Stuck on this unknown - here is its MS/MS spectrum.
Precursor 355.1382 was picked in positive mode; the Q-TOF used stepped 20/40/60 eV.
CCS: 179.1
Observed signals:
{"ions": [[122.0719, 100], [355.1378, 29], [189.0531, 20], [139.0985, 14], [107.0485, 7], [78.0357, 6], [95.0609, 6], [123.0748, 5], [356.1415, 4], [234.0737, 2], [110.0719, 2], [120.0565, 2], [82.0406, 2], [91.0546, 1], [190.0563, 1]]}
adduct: [M+H]+
formula: C16H17F3N4O2
smiles: O=C(Cc1cccc(OCC(F)(F)F)c1)NC1(c2nnc[nH]2)CCC1
name: N-[1-(4H-1,2,4-triazol-3-yl)cyclobutyl]-2-[3-(2,2,2-trifluoroethoxy)phenyl]acetamide
